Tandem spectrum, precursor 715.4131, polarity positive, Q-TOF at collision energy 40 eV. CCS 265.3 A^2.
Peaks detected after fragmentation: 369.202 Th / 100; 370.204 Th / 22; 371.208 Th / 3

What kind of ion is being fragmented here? [2M+Na]+
Neutral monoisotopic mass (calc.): 346.2117
Formula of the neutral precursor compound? C17H26N6O2
